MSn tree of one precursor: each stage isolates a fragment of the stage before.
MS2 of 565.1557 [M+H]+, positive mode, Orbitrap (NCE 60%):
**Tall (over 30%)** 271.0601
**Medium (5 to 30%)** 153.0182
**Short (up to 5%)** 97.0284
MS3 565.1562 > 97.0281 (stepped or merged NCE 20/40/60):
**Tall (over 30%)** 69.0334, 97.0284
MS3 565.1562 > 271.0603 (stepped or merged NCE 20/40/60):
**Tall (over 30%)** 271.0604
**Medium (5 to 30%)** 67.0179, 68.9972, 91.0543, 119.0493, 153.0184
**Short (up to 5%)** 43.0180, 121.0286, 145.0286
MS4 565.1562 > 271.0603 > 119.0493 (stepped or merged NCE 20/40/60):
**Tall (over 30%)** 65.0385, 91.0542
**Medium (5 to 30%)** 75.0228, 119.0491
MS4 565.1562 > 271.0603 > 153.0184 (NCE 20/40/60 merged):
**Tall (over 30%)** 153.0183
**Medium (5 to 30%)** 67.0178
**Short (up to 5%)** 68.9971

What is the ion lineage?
C26H29O14+ -(C21H24O12)-> C5H5O2+
C26H29O14+ -(C11H18O9)-> C15H11O5+ -(C7H4O4)-> C8H7O+
C26H29O14+ -(C11H18O9)-> C15H11O5+ -(C8H6O)-> C7H5O4+
Question: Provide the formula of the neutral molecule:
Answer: C26H28O14
Question: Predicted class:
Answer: Flavonoid glycosides
Question: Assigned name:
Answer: apiin
Question: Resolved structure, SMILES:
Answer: O=c1cc(-c2ccc(O)cc2)oc2cc(OC3OC(CO)C(O)C(O)C3OC3OCC(O)(CO)C3O)cc(O)c12
Question: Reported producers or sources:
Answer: Petroselinum crispum, Linum salsoloides, Limonium axillare and others
